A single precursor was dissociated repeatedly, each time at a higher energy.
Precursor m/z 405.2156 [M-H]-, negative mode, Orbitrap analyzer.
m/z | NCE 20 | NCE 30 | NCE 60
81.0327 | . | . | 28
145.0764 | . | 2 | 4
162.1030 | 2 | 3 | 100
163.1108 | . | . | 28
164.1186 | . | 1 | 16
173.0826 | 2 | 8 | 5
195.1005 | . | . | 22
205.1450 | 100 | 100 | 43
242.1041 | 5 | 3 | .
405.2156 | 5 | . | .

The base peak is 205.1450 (C11H17N4-) when the collision energy is low and 162.1030 (C9H12N3-) when it is high.
1. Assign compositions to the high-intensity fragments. 205.1450 C11H17N4-, 164.1186 C9H14N3-, 163.1108 C9H13N3-, 162.1030 C9H12N3-, 81.0327 C3H3N3-
2. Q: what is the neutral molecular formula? C21H26N8O
3. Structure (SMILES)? CC1c2nnc(C3CCCC3)n2CCN1C(=O)Nc1ccn(Cc2ccncc2)n1
